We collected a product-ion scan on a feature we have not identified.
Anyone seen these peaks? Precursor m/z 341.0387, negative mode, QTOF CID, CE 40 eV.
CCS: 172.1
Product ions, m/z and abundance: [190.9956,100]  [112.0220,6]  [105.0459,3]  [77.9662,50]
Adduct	[M-H]-
Formula	C12H14N4O4S2
Smiles	CCc1ncc(S(=O)(=O)NC(Cc2ncccn2)C(=O)O)s1
